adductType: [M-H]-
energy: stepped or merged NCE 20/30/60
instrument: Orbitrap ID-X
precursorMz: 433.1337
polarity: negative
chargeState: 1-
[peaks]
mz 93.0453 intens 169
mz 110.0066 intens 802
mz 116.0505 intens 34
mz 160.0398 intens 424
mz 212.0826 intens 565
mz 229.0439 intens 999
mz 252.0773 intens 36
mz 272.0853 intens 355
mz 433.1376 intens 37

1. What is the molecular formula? C23H22N4O3S
2. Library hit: N-PHENYL-6-({2-[2-(PHENYLFORMAMIDO)ACETAMIDO]ETHYL}SULFANYL)PYRIDINE-3-CARBOXAMIDE
3. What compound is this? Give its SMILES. O=C(CNC(=O)c1ccccc1)NCCSc1ccc(C(=O)Nc2ccccc2)cn1
